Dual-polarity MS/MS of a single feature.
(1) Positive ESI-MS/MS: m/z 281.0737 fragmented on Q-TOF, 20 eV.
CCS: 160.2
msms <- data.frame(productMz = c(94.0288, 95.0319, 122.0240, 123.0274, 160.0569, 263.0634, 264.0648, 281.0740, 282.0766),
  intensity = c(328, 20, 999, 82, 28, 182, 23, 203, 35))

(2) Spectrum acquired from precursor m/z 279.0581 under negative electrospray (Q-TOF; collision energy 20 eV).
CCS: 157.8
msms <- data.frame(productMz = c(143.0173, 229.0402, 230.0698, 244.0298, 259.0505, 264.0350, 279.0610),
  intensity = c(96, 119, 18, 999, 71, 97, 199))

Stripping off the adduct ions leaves 280.0664 from 281.0737 as [M+H]+, 280.0654 from 279.0581 as [M-H]-.
What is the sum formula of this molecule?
C13H10F2N2O3
List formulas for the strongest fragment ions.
from the [M+H]+ precursor, 263.0634 C13H9F2N2O2+; 122.0240 C6H4NO2+; 94.0288 C5H4NO+
Which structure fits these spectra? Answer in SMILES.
COc1cc(F)c(NC(=O)c2ncccc2O)cc1F
